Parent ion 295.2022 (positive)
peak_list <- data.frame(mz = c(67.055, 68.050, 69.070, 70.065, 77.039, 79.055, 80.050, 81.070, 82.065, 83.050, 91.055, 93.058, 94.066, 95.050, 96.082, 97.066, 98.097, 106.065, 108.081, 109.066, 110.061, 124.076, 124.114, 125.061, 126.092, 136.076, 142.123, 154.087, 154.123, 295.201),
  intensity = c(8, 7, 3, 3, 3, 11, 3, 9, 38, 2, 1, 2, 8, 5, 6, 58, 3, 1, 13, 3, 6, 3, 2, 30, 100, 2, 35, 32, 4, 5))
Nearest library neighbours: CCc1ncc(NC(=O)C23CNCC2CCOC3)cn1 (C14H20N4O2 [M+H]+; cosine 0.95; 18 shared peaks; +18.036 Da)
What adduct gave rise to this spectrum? [M+H]+
Neutral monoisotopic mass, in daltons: 294.1943
Formula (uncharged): C16H26N2O3
Main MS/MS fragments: 126.092 C7H12NO+; 97.066 C6H9O+; 82.065 C5H8N+
Structure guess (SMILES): C1CC2CNCC2(C(=O)N2CCOC3(CCCC3)C2)CO1
What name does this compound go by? rac-9-[(3aR,7aR)-octahydropyrano[3,4-c]pyrrole-3a-carbonyl]-6-oxa-9-azaspiro[4.5]decane
Instrument: Bruker timsTOF Pro 2
Which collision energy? 40 eV
CCS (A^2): 171.1
